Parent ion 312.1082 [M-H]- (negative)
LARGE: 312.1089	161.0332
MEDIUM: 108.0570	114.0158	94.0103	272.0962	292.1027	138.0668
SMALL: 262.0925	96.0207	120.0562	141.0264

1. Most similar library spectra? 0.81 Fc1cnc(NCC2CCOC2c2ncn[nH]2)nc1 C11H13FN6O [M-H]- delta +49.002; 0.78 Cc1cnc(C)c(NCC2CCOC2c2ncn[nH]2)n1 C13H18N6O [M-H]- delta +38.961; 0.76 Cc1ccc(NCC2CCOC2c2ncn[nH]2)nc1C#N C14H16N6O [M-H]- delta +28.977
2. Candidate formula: C13H14F3N5O
3. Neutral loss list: FH (hydrogen fluoride) to 292.1027
4. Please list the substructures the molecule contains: pyridine, trifluoromethyl
5. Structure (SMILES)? FC(F)(F)c1ccc(NCC2CCOC2c2ncn[nH]2)nc1
6. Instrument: Bruker timsTOF Pro 2
7. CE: stepped 20/40/60 eV
8. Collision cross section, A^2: 168.2
